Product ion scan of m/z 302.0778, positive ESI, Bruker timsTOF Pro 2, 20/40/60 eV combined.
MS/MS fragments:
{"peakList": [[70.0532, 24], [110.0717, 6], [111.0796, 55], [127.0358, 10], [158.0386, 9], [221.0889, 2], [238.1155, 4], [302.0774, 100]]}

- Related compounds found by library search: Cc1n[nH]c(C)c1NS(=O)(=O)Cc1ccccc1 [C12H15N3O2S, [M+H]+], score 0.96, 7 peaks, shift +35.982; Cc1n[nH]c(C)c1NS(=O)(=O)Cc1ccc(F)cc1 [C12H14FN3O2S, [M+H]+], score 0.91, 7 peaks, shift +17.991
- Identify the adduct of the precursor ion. [M+H]+
- Which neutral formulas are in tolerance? C7H17ClN5O4P (-0.5 ppm), C13H17FNO2PS (+1.2 ppm), C12H13F2N3O2S (+2.9 ppm); 46 CHNOPSFCl formulas within 10 ppm
- What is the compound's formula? C12H13F2N3O2S
- What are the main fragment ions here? 158.0386 C5H8N3OS+; 127.0358 C7H5F2+; 110.0717 C5H8N3+
- Resolved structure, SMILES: Cc1n[nH]c(C)c1NS(=O)(=O)Cc1c(F)cccc1F
